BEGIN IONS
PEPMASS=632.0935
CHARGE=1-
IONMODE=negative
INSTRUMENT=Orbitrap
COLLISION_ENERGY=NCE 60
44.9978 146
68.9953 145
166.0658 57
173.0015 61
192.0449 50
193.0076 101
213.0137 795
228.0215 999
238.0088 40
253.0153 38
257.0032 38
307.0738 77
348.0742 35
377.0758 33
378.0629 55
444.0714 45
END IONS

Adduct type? [M+HCOO]-. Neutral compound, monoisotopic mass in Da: 587.0948. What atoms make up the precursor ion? C29H17ClF6N5O3-. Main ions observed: 166.0658 C12H8N-, 68.9953 CF3-. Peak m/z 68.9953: CF3-. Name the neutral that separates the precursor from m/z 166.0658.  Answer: C17H9ClF6N4O3. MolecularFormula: C28H16ClF6N5O. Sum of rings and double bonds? 20. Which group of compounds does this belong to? Organooxygen compounds / Carbonyl compounds. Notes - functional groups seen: ketone, benzene ring, pyridine, trifluoromethyl, aryl chloride. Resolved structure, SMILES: O=C(c1ccccc1Cl)c1cccnc1-c1nnn(Cc2cc(C(F)(F)F)cc(C(F)(F)F)c2)c1-c1ccncc1. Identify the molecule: Tradipitant.
